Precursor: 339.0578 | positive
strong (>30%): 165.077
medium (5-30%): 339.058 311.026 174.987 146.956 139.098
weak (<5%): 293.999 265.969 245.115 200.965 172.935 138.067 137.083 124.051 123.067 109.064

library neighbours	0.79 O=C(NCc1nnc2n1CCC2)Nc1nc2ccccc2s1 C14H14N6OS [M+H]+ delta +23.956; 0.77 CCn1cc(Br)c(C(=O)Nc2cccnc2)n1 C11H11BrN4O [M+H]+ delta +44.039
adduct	[M+H]+
formula	C12H15BrN6O
precursor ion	C12H16BrN6O+
smiles	CCn1ncc(Br)c1C(=O)Nc1cncnc1N(C)C
instrument	Bruker timsTOF Pro 2
collision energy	40 eV
ccs	170.0
